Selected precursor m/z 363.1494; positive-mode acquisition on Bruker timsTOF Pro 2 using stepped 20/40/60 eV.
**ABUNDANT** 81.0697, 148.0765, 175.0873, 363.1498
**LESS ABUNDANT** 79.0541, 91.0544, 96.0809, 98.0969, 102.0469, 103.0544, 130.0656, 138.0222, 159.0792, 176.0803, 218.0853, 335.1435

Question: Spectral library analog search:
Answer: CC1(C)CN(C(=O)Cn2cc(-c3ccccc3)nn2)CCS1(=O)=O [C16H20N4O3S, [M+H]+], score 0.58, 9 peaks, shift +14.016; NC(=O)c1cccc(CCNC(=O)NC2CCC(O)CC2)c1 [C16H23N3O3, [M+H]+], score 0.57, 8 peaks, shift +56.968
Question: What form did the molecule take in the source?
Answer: [M+H]+
Question: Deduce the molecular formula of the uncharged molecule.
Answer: C17H22N4O3S
Question: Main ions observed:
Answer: 98.0969 C6H12N+, 96.0809 C6H10N+, 81.0697 C6H9+
Question: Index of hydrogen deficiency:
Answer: 9
Question: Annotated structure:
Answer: CS(=O)(=O)C1CCCCC1NC(=O)Cn1cc(-c2ccccc2)nn1
Question: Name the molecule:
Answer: N-[(1R,2R)-2-methanesulfonylcyclohexyl]-2-(4-phenyl-1H-1,2,3-triazol-1-yl)acetamide
